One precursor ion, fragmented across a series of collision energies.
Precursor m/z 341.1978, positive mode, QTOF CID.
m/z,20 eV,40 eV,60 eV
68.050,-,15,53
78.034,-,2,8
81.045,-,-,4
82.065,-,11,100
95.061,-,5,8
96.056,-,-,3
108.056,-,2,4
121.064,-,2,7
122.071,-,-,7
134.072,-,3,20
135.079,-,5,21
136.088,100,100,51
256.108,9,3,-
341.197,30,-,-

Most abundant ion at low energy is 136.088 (C7H10N3+); at high energy it is 82.065 (C5H8N+).
{"adduct": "[M+H]+", "formula": "C19H24N4O2", "smiles": "Cn1c(COc2ccccc2C(=O)NC2CCCC2)nnc1C1CC1"}
